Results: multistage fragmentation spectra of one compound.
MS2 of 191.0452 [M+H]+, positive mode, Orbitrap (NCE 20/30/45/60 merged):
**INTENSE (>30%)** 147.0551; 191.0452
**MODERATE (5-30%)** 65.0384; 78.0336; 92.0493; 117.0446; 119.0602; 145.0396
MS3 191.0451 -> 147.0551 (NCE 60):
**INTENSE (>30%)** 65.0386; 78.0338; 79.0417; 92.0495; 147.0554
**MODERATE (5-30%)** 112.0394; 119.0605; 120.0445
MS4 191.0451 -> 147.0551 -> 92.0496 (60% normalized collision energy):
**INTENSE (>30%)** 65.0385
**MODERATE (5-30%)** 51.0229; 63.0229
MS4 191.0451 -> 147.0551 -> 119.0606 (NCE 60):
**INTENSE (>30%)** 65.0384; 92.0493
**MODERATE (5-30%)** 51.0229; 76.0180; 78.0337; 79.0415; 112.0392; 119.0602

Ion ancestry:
C9H7N2O3+ -(CO2)-> C8H7N2O+ -(C2HNO)-> C6H6N+
C9H7N2O3+ -(CO2)-> C8H7N2O+ -(CO)-> C7H7N2+
{"formula": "C9H6N2O3", "class": "Diazanaphthalenes", "name": "4-HYDROXY-1,6-NAPHTHYRIDINE-3-CARBOXYLIC ACID", "smiles": "c1nccc2[nH]cc(C(=O)O)c(=O)c12"}
